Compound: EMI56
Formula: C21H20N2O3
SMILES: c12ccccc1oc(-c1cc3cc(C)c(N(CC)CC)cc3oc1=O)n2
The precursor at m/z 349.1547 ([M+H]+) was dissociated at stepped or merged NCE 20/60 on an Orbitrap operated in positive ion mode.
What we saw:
220.0759 11 / 235.0868 3 / 248.0706 4 / 249.0785 14 / 264.0897 3 / 275.1184 2 / 277.0735 14 / 277.0998 3 / 278.0817 3 / 292.0848 7 / 302.0817 3 / 305.0926 67 / 319.1080 11 / 320.1164 6 / 349.1549 100
